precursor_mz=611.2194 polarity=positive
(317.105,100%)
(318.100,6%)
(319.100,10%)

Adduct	[2M+Na]+
Neutral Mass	294.1150
Formula	C13H18N4O2S
Instrument	Bruker timsTOF Pro 2
Collision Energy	40 eV
Ccs	247.9
